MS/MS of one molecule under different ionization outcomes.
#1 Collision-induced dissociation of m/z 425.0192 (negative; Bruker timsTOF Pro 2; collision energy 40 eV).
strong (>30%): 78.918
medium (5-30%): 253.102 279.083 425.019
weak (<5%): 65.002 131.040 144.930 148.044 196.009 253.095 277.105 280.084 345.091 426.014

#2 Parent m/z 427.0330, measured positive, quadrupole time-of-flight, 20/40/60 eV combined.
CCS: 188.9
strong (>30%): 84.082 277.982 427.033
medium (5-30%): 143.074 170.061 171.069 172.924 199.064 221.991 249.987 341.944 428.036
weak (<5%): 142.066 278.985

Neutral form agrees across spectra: 426.0265 from 425.0192 as [M-H]-; 426.0257 from 427.0330 as [M+H]+.
Question: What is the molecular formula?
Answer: C17H19BrN2O4S
Question: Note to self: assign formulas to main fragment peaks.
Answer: from the [M-H]- precursor, 279.083 C13H15N2O3S-, 253.102 C12H17N2O2S-, 131.040 C5H9NOS-, 78.918 Br-
Question: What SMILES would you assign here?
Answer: Cc1ccc(S(=O)(=O)N2CCCCC2)cc1NC(=O)c1ccc(Br)o1
Question: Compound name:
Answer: 5-bromo-N-[2-methyl-5-(piperidine-1-sulfonyl)phenyl]furan-2-carboxamide
